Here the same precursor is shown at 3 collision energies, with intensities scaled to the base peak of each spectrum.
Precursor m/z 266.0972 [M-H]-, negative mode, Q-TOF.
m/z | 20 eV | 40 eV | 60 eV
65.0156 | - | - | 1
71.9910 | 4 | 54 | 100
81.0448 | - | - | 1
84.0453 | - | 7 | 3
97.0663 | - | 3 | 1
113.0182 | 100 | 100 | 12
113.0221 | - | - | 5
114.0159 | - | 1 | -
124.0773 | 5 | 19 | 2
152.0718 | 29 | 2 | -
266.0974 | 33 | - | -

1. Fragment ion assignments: 152.0718 C8H10NO2-; 124.0773 C7H10NO-; 113.0182 C4H5N2S-
2. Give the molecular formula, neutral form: C12H17N3O2S
3. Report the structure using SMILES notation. C(=O)(CCCNC(=O)C1CC1)Nc1cc(C)ns1
